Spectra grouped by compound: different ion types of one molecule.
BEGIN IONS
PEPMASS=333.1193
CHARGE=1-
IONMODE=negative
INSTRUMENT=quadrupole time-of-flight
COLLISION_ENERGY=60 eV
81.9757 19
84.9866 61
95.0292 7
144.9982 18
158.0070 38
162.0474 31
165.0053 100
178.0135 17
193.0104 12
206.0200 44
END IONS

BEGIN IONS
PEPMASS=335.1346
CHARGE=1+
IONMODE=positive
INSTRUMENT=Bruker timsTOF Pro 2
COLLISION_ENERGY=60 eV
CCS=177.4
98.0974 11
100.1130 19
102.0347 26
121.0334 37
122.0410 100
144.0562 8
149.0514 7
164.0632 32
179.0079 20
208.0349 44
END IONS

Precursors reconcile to 334.1266 from 333.1193 as [M-H]-, 334.1273 from 335.1346 as [M+H]+.
FORMULA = C16H19FN4OS
FRAGMENTS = from the [M+H]+ precursor, 208.0349 C9H7FN3S+; 179.0079 C8H4FN2S+; 164.0632 C8H7FN3+; 100.1130 C6H14N+; 98.0974 C6H12N+
SMILES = n1nc(SCC(=O)N2CCCCCC2)[nH]c1-c1ccccc1F
